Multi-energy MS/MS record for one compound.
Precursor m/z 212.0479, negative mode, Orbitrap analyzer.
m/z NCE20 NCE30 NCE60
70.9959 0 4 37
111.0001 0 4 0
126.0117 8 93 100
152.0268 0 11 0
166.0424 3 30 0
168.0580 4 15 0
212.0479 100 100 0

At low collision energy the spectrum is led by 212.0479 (C10H11ClNO2-); at high energy, 126.0117 (C6H5ClN-) takes over.
{"adduct": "[M-H]-", "formula": "C10H12ClNO2", "smiles": "C(=O)(O)C(C)(C)Nc1ccc(Cl)cc1"}
